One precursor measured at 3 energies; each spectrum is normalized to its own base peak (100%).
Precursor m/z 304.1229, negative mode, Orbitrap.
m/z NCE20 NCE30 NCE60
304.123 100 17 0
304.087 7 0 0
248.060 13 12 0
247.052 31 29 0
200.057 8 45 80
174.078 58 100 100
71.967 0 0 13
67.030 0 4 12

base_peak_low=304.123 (C14H18N5OS-); base_peak_high=174.078 (C8H8N5-)
adduct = [M-H]-
fragments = 248.060 C10H10N5OS-; 247.052 C10H9N5OS-; 200.057 C9H6N5O-; 174.078 C8H8N5-; 71.967 C2OS-
formula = C14H19N5OS
smiles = Cc1cccc(-c2nc(NC(=O)CSC(C)(C)C)n[nH]2)n1
